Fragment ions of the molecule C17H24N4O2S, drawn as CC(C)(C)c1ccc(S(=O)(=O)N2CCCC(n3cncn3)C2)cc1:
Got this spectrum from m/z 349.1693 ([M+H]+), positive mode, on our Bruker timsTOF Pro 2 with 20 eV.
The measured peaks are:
{197.0637, 4} "C10H13O2S+"
{226.0899, 7} "C11H16NO2S+"
{280.1370, 100} "C15H22NO2S+"
{282.1359, 6}
{349.1698, 67} "C17H25N4O2S+"
